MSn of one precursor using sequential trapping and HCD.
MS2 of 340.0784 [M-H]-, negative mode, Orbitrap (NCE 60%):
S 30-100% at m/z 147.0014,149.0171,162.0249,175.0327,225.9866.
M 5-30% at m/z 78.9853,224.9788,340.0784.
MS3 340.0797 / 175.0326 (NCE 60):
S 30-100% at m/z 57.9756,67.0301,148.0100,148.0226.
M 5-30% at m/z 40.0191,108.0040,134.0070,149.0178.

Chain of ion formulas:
C14H18N3O3S2-, minus C5H11NO3S gives C9H7N2S-
{"formula": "C14H19N3O3S2", "smiles": "CS(=O)(=O)c1cccc2sc(NCCN3CCOCC3)nc12"}
